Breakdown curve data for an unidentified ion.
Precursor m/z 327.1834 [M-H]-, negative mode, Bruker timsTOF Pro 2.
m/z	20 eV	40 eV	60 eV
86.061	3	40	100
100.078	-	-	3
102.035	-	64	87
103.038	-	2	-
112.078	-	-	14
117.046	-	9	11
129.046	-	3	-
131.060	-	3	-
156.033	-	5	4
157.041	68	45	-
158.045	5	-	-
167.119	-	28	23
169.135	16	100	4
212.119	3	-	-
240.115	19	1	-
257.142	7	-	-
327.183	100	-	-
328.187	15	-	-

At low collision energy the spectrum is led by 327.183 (C18H23N4O2-); at high energy, 86.061 (C4H8NO-) takes over.
Which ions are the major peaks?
240.115 C14H14N3O-; 169.135 C9H17N2O-; 167.119 C9H15N2O-; 157.041 C9H5N2O-; 117.046 C7H5N2-; 112.078 C6H10NO-; 102.035 C7H4N-; 86.061 C4H8NO-
So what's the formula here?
C18H24N4O2
Assigned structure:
CC(C)C(=O)NC1CCCN(C(=O)CNc2ccc(C#N)cc2)C1
What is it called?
N-(1-{2-[(4-cyanophenyl)amino]acetyl}piperidin-3-yl)-2-methylpropanamide
